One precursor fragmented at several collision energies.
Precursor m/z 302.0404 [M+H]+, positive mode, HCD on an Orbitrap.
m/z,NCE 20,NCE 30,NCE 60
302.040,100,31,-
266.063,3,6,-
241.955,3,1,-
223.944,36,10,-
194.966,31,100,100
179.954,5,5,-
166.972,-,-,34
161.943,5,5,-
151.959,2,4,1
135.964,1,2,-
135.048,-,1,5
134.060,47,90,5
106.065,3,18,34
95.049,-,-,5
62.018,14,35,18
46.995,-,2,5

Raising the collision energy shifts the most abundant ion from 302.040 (C16H13ClNOS+) to 194.966 (C9H4ClOS+).
1. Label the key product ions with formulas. 194.966 C9H4ClOS+, 166.972 C8H4ClS+, 134.060 C8H8NO+, 106.065 C7H8N+
2. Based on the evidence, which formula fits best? C16H12ClNOS
3. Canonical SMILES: CN(C(=O)c1sc2ccccc2c1Cl)c1ccccc1
